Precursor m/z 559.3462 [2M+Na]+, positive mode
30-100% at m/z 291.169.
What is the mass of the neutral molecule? 268.1787
What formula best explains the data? C14H24N2O3
Which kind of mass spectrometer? Bruker timsTOF Pro 2
CE: 20 eV
Collision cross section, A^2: 232.1
